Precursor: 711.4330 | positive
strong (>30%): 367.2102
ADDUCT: [2M+Na]+
FORMULA: C19H28N4O2
PRECURSOR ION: C38H56N8NaO4+
FRAGMENTS: 367.2102 C19H28N4NaO2+
INSTRUMENT: Bruker timsTOF Pro 2
COLLISION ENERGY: 40 eV
CCS: 268.5
